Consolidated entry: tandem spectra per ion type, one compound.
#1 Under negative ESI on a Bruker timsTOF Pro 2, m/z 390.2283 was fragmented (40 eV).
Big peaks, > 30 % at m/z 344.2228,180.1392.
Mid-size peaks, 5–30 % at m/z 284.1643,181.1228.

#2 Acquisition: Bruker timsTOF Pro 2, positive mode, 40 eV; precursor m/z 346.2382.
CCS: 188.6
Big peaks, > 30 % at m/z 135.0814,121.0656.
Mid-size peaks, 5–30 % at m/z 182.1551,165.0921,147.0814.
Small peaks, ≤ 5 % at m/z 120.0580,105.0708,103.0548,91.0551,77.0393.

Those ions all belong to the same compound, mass 345.2301 from 390.2283 as [M+HCOO]-; 345.2309 from 346.2382 as [M+H]+.
{"formula": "C21H31NO3", "fragments": "from the [M+H]+ precursor, 182.1551 C11H20NO+; 165.0921 C10H13O2+; 147.0814 C10H11O+; 135.0814 C9H11O+; 121.0656 C8H9O+", "smiles": "C1CCC2C(C1)CCCC2C(=O)NC(CCO)c1ccc(OC)cc1"}
